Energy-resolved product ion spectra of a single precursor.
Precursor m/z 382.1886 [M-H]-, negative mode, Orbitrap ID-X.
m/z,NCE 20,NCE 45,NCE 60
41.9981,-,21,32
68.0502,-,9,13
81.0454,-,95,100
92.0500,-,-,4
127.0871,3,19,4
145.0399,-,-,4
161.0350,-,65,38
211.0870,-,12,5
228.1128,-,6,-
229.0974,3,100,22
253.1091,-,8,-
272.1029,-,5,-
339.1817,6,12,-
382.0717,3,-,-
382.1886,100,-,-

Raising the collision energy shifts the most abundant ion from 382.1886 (C20H24N5O3-) to 81.0454 (C4H5N2-).
FORMULA	C20H25N5O3
SMILES	CCn1nc(C)cc1C(=O)Nc1ccccc1C(=O)N1CCC(C(N)=O)CC1
